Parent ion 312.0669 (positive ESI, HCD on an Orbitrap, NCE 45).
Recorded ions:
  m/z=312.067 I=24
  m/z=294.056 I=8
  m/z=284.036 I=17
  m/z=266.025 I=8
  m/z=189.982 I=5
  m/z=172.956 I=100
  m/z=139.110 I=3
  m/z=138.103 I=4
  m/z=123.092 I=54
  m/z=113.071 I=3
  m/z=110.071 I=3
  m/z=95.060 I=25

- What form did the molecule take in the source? [M+H]+
- What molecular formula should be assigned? C14H15Cl2N3O
- Write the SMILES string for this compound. c1(Cl)cccc(Cl)c1C(=O)Nc1c(C)nn(CC)c1C
